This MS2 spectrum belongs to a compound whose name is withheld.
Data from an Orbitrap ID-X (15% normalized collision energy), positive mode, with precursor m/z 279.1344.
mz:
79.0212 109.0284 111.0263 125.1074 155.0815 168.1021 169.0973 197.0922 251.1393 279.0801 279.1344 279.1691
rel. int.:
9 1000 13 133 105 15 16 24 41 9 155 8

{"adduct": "[M+H]+", "formula": "C14H18N2O4", "groups": "amide, imide, furan", "smiles": "CCCN(C(=O)c1occc1C)C1CC(=O)N(C)C1=O"}
